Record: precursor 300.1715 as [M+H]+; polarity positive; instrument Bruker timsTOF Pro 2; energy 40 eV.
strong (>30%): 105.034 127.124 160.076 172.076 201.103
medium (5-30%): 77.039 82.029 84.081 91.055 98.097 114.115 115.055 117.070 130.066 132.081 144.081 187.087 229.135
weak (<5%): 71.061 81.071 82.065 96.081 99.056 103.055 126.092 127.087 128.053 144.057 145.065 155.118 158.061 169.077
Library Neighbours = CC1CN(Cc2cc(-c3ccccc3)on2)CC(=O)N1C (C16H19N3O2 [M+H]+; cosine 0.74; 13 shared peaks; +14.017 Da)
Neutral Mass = 299.1634
Formula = C17H21N3O2
Fragments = 201.103 C12H13N2O+, 172.076 C11H10NO+, 160.076 C10H10NO+, 127.124 C7H15N2+, 98.097 C6H12N+
Diagnostic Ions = 77.039 = phenyl
Smiles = CC(C)C1C(=O)NCCN1Cc1cc(-c2ccccc2)on1
